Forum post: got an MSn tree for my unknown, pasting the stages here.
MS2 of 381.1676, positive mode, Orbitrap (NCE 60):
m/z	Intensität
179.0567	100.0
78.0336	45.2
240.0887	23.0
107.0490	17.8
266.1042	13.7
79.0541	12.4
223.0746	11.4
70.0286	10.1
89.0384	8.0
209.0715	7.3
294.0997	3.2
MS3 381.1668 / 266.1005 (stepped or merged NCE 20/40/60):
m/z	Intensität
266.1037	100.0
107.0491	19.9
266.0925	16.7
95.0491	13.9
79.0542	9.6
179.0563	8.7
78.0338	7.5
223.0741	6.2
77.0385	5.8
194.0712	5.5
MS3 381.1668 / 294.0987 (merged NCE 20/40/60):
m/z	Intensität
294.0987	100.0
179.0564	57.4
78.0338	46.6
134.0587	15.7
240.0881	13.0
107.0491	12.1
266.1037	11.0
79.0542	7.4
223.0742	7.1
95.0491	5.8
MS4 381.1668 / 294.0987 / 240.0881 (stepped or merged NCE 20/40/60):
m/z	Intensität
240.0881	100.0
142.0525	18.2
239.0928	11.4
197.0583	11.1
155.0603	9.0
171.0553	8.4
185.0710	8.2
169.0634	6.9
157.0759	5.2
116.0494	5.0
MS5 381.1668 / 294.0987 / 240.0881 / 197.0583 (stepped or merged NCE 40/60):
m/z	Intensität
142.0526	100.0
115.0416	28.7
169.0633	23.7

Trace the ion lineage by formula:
C19H21N6O3+, minus C4H9NO gives C15H12N5O2+
Fragmented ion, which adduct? [M+H]+. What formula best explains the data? C19H20N6O3. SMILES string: Cc1ccc(NC(=O)c2ccnc3c2nnn3C)cc1C(=O)N1CCOCC1.
